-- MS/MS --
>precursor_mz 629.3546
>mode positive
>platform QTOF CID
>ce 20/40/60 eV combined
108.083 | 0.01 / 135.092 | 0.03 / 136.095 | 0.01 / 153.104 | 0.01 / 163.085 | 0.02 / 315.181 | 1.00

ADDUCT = [2M+H]+
FORMULA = C17H22N4O2
PRECURSOR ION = C34H45N8O4+
SMILES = N(Cc1ccncc1CC)C(=O)C1CCCOC1c1cn[nH]c1
